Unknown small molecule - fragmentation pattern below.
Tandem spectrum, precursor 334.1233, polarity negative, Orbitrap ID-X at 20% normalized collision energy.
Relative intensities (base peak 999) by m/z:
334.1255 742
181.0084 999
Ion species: [M-H]-. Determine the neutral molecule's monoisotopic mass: 335.1304. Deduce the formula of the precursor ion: C16H20N3O3S-. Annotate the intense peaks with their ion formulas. 181.0084 C7H5N2O2S-. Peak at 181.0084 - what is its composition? C7H5N2O2S-. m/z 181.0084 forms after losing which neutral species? C9H15NO. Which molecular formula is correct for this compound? C16H21N3O3S. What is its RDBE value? 8. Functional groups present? nitrile, sulfonamide, urea, benzene ring. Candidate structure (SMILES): CCC1CCCCC1NC(=O)NS(=O)(=O)c1cccc(C#N)c1.
